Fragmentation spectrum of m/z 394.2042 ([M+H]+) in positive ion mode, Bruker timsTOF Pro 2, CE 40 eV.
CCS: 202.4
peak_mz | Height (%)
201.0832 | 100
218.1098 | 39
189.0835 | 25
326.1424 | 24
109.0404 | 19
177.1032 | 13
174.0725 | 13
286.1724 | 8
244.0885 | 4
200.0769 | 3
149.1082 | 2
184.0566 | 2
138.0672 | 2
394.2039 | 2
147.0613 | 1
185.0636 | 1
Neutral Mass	393.1965
Precursor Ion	C22H25FN5O+
Fragments	326.1424 C17H17FN5O+, 218.1098 C12H13FN3+, 201.0832 C12H10FN2+, 189.0835 C11H10FN2+, 109.0404 C5H5N2O+
Formula	C22H24FN5O
Rdbe	13
Groups	amide, benzene ring, imidazole, pyrazole, aryl fluoride
Smiles	Cc1cc(C(=O)N2CCc3c(ncn3-c3ccc(F)cc3)C2)nn1C(C)C1CC1
